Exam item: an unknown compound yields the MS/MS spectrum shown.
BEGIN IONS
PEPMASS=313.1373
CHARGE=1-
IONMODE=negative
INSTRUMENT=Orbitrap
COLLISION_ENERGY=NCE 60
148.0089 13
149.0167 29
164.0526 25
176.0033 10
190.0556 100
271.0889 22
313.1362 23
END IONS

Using [M-H]-, the arithmetic 313.1373 + 1.0073 gives 314.1446 Da for M.
Tolerance 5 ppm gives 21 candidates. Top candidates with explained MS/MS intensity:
C17H24ClFO2 -1.0 ppm, 87%
C18H22N2OS -2.3 ppm, 100%
C12H21F3N2O4 -2.4 ppm, 87%
Note: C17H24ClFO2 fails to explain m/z 164.0526, but C18H22N2OS accounts for it as C9H10NS-.
Best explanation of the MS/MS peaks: C18H22N2OS (-2.3 ppm, RDBE 9).
Identify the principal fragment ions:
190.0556 C10H10N2S-, loss of C8H11O
176.0033 C8H4N2OS-, loss of C10H17
164.0526 C9H10NS-, loss of C9H11NO
149.0167 C7H5N2S-, loss of C11H16O
148.0089 C7H4N2S-, loss of C11H17O
The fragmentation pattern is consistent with CC1CCc2c(sc(NC(=O)C3CC4CCC3C4)c2C#N)C1, formula C18H22N2OS.
